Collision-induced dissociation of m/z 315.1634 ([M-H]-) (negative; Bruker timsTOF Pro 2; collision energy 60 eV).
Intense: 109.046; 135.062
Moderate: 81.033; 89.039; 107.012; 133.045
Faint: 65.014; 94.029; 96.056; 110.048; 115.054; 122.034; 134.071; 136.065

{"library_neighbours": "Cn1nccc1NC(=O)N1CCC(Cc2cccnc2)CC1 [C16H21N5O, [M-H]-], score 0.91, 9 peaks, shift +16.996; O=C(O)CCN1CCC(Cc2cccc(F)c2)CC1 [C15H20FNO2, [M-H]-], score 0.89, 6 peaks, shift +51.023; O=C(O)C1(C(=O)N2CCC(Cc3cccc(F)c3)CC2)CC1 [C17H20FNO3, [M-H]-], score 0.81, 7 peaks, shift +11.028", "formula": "C17H21FN4O", "fragments": "135.062 C9H8F-; 133.045 C9H6F-; 109.046 C7H6F-; 107.012 C4HN3O-; 89.039 C7H5-", "smiles": "Cn1nccc1NC(=O)N1CCC(Cc2cccc(F)c2)CC1", "name": "4-[(3-fluorophenyl)methyl]-N-(1-methyl-1H-pyrazol-5-yl)piperidine-1-carboxamide"}
